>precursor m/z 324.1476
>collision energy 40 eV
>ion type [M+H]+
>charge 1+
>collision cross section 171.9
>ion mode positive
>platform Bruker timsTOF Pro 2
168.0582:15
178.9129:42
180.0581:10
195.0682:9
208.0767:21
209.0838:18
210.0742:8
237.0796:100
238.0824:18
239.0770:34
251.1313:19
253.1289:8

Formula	C16H22ClN3O2
Smiles	C1CN(C(=O)C(C)(C)C(N)=O)CCN1c1cccc(Cl)c1C
